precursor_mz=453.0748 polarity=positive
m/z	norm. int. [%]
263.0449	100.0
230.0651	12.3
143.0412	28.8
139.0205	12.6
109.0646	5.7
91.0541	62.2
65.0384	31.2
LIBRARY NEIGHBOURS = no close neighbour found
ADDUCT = [M+H]+
FORMULA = C20H18F2N2O4S2
GROUPS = aniline nitrogen, sulfonamide, benzene ring, aryl fluoride
SMILES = Cc1ccc(S(=O)(=O)Nc2cc(F)c(F)cc2NS(=O)(=O)c2ccc(C)cc2)cc1
INSTRUMENT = Orbitrap ID-X, MSn scans merged into one pseudo-MS2
COLLISION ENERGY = stepped or merged NCE 15/20/40/60
